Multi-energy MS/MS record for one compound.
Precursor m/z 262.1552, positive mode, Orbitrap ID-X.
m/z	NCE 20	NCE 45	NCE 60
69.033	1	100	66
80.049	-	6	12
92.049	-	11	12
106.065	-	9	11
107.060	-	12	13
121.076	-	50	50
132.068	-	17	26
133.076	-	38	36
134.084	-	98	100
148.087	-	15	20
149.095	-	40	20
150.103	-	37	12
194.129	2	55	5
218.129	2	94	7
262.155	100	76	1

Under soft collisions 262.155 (C14H20N3O2+) leads; under hard collisions 134.084 (C8H10N2+) leads.
Question: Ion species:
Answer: [M+H]+
Question: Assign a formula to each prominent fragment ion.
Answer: 218.129 C12H16N3O+; 194.129 C10H16N3O+; 150.103 C8H12N3+; 149.095 C8H11N3+; 148.087 C8H10N3+; 134.084 C8H10N2+; 133.076 C8H9N2+; 132.068 C8H8N2+
Question: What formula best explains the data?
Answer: C14H19N3O2
Question: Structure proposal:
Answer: O1CCN(c2cc(CNC(=O)C3CC3)ccn2)CC1
